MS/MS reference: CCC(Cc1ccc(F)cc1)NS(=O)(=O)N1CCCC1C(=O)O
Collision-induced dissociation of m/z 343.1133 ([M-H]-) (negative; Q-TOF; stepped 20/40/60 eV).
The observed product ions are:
peak_mz | 114.0566 | 343.1139 | 230.0658 | 263.1586 | 109.0467
rel. int. | 100 | 71 | 9 | 8 | 5
